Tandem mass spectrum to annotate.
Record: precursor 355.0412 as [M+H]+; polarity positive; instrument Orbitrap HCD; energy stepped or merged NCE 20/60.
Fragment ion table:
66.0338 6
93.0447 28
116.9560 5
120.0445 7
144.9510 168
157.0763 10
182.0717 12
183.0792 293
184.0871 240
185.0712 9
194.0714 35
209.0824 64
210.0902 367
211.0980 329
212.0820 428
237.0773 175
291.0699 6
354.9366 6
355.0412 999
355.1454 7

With [M+H]+ as the ion type, we get M = 355.0412 - 1.0073 = 354.0339.
Taking C17H11ClN4OS from the 78 candidates at 5 ppm (-0.8 ppm error, RDBE 14).
Identify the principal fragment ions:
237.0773 C13H9N4O+, loss of C4H3ClS
211.0980 C12H11N4+, loss of C5HClOS
209.0824 C12H9N4+, loss of C5H3ClOS
194.0714 C12H8N3+, loss of C5H4ClNOS
144.9510 C5H2ClOS+, loss of C12H10N4
Fragmentation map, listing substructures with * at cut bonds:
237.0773 *C(=O)Nc1ccc(-c2nc3ccncc3[nH]2)cc1
211.0980 *Nc1ccc(-c2nc3ccncc3[nH]2)cc1
209.0824 *Nc1ccc(-c2nc3ccncc3[nH]2)cc1
194.0714 *c1ccc(-c2nc3ccncc3[nH]2)cc1
Formula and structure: C17H11ClN4OS; O=C(Nc1ccc(-c2nc3ccncc3[nH]2)cc1)c1csc(Cl)c1
